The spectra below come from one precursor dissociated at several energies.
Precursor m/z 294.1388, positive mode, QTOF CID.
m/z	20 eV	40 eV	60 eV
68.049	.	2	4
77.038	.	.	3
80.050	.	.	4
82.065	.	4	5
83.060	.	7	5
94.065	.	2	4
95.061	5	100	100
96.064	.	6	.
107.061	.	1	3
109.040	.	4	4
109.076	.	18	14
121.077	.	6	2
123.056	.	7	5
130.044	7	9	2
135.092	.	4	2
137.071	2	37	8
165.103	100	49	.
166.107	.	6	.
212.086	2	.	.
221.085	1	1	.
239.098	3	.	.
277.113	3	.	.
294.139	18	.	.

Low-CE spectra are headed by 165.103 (C9H13N2O+); high-CE spectra are headed by 95.061 (C5H7N2+).
ADDUCT	[M+H]+
FRAGMENTS	165.103 C9H13N2O+; 137.071 C7H9N2O+; 109.076 C6H9N2+; 95.061 C5H7N2+
FORMULA	C13H19N5OS
SMILES	n1sc(NC2CCCOC2c2cnn(C)c2)nc1CC
NAME	3-ethyl-N-[(2R,3S)-2-(1-methyl-1H-pyrazol-4-yl)oxan-3-yl]-1,2,4-thiadiazol-5-amine
